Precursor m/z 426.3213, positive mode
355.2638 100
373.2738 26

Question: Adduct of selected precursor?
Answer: [M+NH4]+
Question: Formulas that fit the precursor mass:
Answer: C24H40O5 (-0.2 ppm), C20H36F4N4 (-0.3 ppm), C25H44S2 (-2.4 ppm), C15H34F2N10O (-2.5 ppm); 14 CHNOPSFCl formulas within 5 ppm
Question: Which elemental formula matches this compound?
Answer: C24H40O5
Question: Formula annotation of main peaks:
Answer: 373.2738 C24H37O3+, 355.2638 C24H35O2+
Question: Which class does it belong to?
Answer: Bile acids, alcohols and derivatives
Question: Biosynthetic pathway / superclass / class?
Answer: Terpenoids / Steroids
Question: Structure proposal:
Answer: CC(CCC(=O)O)C1CCC2C3C(O)CC4CC(O)CCC4(C)C3CC(O)C12C
Question: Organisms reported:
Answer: Homo sapiens, Caenorhabditis elegans
Question: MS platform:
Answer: Orbitrap ID-X
Question: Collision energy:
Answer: 20% (normalized)
